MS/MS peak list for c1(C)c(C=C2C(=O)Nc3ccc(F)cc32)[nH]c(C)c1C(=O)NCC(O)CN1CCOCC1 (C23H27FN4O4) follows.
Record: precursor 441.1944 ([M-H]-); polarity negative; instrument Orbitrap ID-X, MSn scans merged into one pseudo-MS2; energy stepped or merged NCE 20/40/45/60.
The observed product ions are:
tall	255.093 / 441.192
medium	41.998 / 94.066 / 149.028 / 211.067 / 212.075 / 294.104
short	150.036 / 227.098 / 240.070 / 280.088
